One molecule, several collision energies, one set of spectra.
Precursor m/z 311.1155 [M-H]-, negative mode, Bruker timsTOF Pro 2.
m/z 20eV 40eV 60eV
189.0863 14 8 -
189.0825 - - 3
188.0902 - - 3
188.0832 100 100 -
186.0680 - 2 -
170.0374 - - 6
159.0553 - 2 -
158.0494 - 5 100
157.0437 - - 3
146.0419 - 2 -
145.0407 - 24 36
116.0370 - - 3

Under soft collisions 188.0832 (C10H10N3O-) leads; under hard collisions 158.0494 (C9H6N2O-) leads.
fragments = 188.0832 C10H10N3O-, 158.0494 C9H6N2O-, 145.0407 C8H5N2O-
formula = C16H16N4O3
smiles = CN(Cc1nc2ccccc2c(=O)[nH]1)C(=O)NCc1ccco1
